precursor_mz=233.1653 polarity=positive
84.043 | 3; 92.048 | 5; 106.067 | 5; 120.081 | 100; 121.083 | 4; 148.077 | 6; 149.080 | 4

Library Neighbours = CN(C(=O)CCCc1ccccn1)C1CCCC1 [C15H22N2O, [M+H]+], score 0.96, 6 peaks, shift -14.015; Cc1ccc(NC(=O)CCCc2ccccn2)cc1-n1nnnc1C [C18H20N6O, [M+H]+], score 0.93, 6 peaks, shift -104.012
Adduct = [M+H-H2O]+
Formula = C14H22N2O2
Rdbe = 5
Smiles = CC(C)C(O)CNC(=O)CCCc1ccccn1
Instrument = Bruker timsTOF Pro 2
Collision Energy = 40 eV
Ccs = 151.8
